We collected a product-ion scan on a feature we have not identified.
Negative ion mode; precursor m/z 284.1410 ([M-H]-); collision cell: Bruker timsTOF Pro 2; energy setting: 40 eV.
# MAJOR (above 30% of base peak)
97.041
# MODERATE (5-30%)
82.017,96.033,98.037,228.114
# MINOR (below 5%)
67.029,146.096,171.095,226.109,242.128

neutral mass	285.1477
formula	C16H19N3O2
groups	amide; aniline nitrogen; benzene ring
smiles	Cc1cc(NC(=O)CNc2cccc3c2CCCC3)no1
